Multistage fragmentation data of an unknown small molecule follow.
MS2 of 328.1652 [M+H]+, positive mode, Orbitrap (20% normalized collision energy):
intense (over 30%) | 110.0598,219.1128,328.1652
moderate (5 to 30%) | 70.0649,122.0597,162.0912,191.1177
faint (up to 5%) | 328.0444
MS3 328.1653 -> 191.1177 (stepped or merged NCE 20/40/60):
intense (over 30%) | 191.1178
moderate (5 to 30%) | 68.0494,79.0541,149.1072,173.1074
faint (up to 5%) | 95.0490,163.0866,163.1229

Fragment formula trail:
C18H22N3O3+ -(C7H7NO2)-> C11H15N2O+
Q: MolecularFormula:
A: C18H21N3O3
Q: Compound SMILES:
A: Cc1ccc(OC2CCN(C(=O)c3noc4c3CCCC4)C2)nc1
